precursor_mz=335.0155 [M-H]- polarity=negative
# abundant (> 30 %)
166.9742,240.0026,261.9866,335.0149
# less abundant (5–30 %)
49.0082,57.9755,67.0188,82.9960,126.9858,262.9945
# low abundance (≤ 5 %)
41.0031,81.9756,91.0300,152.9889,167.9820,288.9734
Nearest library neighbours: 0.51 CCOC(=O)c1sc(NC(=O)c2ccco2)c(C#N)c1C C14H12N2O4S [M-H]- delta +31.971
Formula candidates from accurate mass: C19H6F2O4 (-1.9 ppm), C15H13O5PS (+1.9 ppm), C14H12N2O4S2 (-3.2 ppm), C14H9FN2O5S (+3.4 ppm); 54 CHNOPSFCl formulas within 5 ppm
Provide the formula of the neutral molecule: C14H12N2O4S2
Note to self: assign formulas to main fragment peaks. 261.9866 C11H6N2O2S2-, 240.0026 C9H8N2O2S2-, 166.9742 C6H3N2S2-, 67.0188 C4H3O-, 57.9755 CNS-
Give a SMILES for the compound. c1(C(=O)OCC)sc(NC(=O)c2ccco2)c(SC#N)c1C
Which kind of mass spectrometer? Orbitrap ID-X, MSn scans merged into one pseudo-MS2
Which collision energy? merged NCE 20/30/40/60
